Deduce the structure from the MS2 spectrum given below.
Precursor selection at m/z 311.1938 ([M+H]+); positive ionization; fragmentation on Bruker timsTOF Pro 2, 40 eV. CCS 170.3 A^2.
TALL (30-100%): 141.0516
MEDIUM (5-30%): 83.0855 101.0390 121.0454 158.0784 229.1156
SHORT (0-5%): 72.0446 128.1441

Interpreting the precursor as [M+H]+ gives M = 311.1938 - 1.0073, i.e. 310.1865 Da.
Even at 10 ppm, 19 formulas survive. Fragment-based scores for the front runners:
C12H30N4OS2 +1.4 ppm, 97%
C17H24F2N2O +2.8 ppm, 100%
C14H31ClN2OS +6.3 ppm, 97%
C17H24F2N2O accounts for the largest share of fragment intensity and is selected (+2.8 ppm, RDBE 6).
Assigned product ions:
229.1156 C11H15F2N2O+, loss of C6H10
158.0784 C8H10F2N+, loss of C9H15NO
141.0516 C8H7F2+, loss of C9H18N2O
128.1441 C8H18N+, loss of C9H7F2NO
101.0390 C8H5+, loss of C9H20F2N2O
83.0855 C6H11+, loss of C11H14F2N2O
Solution: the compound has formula C17H24F2N2O and SMILES CCN(C(=O)NCCc1c(F)cccc1F)C1CCCCC1.
Isomeric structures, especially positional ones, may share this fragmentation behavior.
